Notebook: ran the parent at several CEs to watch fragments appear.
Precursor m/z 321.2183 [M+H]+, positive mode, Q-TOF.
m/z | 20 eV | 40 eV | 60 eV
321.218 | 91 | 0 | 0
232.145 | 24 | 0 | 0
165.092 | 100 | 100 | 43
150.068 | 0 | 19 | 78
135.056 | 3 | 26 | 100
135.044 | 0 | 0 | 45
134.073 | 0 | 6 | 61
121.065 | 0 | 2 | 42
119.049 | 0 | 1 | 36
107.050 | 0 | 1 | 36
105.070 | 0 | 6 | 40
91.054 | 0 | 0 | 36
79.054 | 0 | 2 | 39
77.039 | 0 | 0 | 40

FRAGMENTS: 232.145 C15H20O2+; 165.092 C10H13O2+; 150.068 C9H10O2+; 135.044 C8H7O2+; 134.073 C9H10O+; 121.065 C8H9O+; 119.049 C8H7O+; 107.050 C7H7O+
FORMULA: C18H28N2O3
SMILES: COc1ccc(C(C)NC(=O)C2CCN(C)C(C)C2)cc1OC
